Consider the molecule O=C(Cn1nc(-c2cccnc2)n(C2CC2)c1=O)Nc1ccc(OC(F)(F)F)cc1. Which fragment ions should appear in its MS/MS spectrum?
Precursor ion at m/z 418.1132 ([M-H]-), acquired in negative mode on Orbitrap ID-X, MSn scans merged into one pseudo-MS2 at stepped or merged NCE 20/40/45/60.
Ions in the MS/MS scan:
(41.9983,31); (82.0292,3); (84.9906,88); (110.0412,6); (111.0558,9); (157.0644,28); (160.0385,2); (172.0878,57); (173.0465,9); (176.0326,38); (201.0777,57); (215.0929,3); (231.0381,29); (258.0254,100); (375.1064,3); (418.1126,69)
